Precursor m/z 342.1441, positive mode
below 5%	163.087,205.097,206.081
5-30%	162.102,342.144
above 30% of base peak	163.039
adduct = [M+H]+
formula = C18H19N3O4
groups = amide, benzene ring, pyridine
smiles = Cc1ccc(C(=O)NCCNC(=O)c2ccc3c(c2)OCCO3)cn1
instrument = Orbitrap ID-X
collision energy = NCE 20
